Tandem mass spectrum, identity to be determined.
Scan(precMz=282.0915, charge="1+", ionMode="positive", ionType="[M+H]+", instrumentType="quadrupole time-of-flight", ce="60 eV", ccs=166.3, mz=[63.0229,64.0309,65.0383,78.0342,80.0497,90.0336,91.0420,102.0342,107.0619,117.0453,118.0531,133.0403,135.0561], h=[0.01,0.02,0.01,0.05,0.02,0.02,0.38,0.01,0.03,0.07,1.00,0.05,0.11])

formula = C12H15N3O3S
smiles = CC1CN(S(=O)(=O)c2c[nH]c3ncccc23)CCO1
